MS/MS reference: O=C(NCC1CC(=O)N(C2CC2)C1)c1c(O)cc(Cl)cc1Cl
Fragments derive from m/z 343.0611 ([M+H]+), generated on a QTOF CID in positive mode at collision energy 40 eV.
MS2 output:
72.081 51
98.060 7
132.961 9
155.119 6
188.951 100
CCS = 174.2
